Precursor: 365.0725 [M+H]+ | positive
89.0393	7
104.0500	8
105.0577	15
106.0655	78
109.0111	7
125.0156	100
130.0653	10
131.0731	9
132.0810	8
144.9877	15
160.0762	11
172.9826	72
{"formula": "C17H17ClN2O3S", "smiles": "Cc1cccc(S(=O)(=O)NC2CCN(c3ccccc3)C2=O)c1Cl", "name": "2-chloro-3-methyl-N-(2-oxo-1-phenylpyrrolidin-3-yl)benzene-1-sulfonamide", "instrument": "Bruker timsTOF Pro 2", "collision_energy": "40 eV", "ccs": "181.3"}
